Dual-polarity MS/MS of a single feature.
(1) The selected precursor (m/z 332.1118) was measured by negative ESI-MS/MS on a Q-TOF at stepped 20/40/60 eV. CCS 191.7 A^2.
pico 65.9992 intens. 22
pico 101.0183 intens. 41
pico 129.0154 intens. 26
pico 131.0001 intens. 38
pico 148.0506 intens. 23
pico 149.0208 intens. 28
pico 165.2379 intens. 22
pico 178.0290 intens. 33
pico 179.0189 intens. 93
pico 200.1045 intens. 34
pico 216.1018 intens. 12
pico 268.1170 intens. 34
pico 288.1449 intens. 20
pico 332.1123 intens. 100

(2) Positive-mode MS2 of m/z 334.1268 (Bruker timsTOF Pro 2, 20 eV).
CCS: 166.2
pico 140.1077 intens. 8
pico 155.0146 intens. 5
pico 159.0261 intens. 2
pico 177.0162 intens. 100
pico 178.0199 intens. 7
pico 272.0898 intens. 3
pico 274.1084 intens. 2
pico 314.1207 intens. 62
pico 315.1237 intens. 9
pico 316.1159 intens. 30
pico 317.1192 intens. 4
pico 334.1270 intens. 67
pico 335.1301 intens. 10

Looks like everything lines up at 333.1191 from 332.1118 as [M-H]-; 333.1195 from 334.1268 as [M+H]+ neutral.
What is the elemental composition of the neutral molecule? C15H18F3NO4
Fragmentation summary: from the [M+H]+ precursor, 316.1159 C15H17F3NO3+; 314.1207 C15H18F2NO4+; 177.0162 C7H4F3O2+; 140.1077 C8H14NO+
Known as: 2-{1-[2-methyl-4-(trifluoromethyl)furan-3-carbonyl]azepan-4-yl}acetic acid
Annotated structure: Cc1occ(C(F)(F)F)c1C(=O)N1CCCC(CC(=O)O)CC1
